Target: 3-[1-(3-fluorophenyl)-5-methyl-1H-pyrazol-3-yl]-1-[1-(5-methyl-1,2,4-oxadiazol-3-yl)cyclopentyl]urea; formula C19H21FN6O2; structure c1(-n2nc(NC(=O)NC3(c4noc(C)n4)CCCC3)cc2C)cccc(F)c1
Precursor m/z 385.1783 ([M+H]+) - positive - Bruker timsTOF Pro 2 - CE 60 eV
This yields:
84.081:52[C5H10N+] 109.077:99 135.049:64 148.057:79 149.055:41 175.067:35[C10H8FN2+] 192.094:55[C10H11FN3+] 218.073:100[C11H9FN3O+]
